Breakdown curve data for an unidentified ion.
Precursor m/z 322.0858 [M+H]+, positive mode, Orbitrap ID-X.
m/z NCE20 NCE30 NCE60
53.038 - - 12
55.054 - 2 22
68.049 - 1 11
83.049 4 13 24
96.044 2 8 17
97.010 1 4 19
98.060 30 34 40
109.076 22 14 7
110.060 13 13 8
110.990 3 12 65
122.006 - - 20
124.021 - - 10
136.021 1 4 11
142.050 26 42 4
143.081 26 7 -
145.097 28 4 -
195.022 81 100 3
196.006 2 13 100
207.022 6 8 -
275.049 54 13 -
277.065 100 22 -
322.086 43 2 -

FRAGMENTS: 277.065 C13H13N2O3S+; 275.049 C13H11N2O3S+; 195.022 C8H7N2O2S+; 145.097 C6H13N2O2+; 143.081 C6H11N2O2+; 142.050 C6H8NO3+; 136.021 C7H6NS+; 124.021 C6H6NS+
FORMULA: C14H15N3O4S
SMILES: NC(=O)C1(O)CCN(C(=O)c2cc(-c3cccs3)on2)CC1
